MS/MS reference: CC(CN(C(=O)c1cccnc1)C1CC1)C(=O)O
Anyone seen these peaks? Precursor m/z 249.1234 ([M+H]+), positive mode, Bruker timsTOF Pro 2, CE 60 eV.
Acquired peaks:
79.0416 : 1000 (C5H5N+), 78.0342 : 893 (C5H4N+), 80.0490 : 448 (C5H6N+), 117.0574 : 311, 118.0655 : 303, 91.0545 : 297, 92.0497 : 292, 93.0573 : 268, 119.0603 : 203 (C7H7N2+), 108.0450 : 179 (C6H6NO+), 77.0388 : 127 (C6H5+), 106.0658 : 117 (C7H8N+), 147.0564 : 115 (C8H7N2O+), 120.0440 : 70 (C7H6NO+), 106.0293 : 58 (C6H4NO+), 146.0600 : 55 (C9H8NO+)
CCS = 156.0
